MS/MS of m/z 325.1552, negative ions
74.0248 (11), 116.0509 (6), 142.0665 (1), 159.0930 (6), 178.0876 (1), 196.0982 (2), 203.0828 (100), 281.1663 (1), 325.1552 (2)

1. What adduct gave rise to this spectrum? [M-H]-
2. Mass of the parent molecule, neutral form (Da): 326.1630
3. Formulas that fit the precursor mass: C15H26F3O2P (+0.7 ppm), C14H23ClN6O (+0.9 ppm), C19H22N2O3 (-1.7 ppm), C12H28ClN4O2P (-4.2 ppm), C12H27FN4OS2 (+4.4 ppm); 20 CHNOPSFCl formulas within 5 ppm
4. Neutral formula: C19H22N2O3
5. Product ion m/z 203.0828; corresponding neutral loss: C8H10O
6. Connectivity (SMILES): O=C(CC1=CCCCC1)NC(Cc1c[nH]c2ccccc12)C(=O)O
7. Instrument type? Orbitrap ID-X
8. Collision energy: NCE 30%
